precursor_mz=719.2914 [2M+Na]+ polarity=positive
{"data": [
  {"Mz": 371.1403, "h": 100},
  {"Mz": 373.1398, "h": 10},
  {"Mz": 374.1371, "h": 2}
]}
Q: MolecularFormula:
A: C18H24N2O3S
Q: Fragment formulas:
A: 371.1403 C18H24N2NaO3S+
Q: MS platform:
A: Bruker timsTOF Pro 2
Q: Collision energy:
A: 40 eV
Q: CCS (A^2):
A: 258.7
